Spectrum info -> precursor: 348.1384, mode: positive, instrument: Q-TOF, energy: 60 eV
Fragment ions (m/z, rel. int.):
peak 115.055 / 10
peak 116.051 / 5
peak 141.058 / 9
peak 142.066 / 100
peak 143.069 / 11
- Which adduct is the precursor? [M+H]+
- MolecularFormula: C17H21N3O3S
- SMILES: CNC(=O)C1CCCCN1S(=O)(=O)Cc1cccc2cccnc12
